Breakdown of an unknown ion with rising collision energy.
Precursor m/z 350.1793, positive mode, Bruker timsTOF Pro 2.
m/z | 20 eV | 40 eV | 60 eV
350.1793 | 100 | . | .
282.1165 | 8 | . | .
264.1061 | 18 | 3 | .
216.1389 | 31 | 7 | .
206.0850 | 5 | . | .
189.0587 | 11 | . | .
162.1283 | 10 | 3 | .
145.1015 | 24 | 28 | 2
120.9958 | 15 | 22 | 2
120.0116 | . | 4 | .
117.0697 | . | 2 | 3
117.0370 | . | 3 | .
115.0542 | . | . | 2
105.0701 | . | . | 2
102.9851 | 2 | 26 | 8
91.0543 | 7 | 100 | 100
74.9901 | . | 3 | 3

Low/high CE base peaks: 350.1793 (C19H28NO3S+) / 91.0543 (C7H7+).
Which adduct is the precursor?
[M+H]+
What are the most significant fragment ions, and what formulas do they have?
264.1061 C14H18NO2S+, 216.1389 C14H18NO+, 189.0587 C8H13O3S+, 145.1015 C11H13+, 120.9958 C3H5O3S+, 102.9851 C3H3O2S+, 91.0543 C7H7+
Molecular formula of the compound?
C19H27NO3S
Title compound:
3-(cyclopentanesulfonyl)-N-[(1-phenylcyclobutyl)methyl]propanamide
Please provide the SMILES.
C1CCCC1S(=O)(=O)CCC(=O)NCC1(c2ccccc2)CCC1
